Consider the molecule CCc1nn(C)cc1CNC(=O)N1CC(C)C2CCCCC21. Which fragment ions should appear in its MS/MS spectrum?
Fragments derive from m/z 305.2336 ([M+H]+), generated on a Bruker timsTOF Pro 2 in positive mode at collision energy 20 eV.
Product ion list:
peak_list = [(111.092, 77), (123.092, 9), (138.128, 4), (140.144, 8), (166.098, 32), (166.123, 16), (195.150, 5), (305.234, 100)]
